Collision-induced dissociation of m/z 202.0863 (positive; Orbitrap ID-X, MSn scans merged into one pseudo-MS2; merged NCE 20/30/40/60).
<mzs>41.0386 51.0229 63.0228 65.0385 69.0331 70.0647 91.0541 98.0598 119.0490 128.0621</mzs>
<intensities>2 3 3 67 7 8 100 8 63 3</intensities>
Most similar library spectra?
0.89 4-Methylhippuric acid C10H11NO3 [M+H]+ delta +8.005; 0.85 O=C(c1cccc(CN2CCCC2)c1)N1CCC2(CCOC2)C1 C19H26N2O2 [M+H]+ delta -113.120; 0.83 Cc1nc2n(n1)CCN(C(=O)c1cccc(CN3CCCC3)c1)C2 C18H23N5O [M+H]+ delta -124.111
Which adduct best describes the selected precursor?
[M+H-H2O]+
Enter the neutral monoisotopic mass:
219.0895
Formula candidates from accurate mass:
C12H13NO3 (+0.2 ppm), C10H15F2NS (+1.2 ppm), C7H14ClN5O (+4.1 ppm); 4 CHNOPSFCl formulas within 5 ppm
MolecularFormula:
C12H13NO3
Q: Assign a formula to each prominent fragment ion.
119.0490 C8H7O+; 98.0598 C5H8NO+; 91.0541 C7H7+; 70.0647 C4H8N+; 69.0331 C4H5O+
What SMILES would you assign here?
c1cc(CN2CCCC2=O)cc(C(=O)O)c1
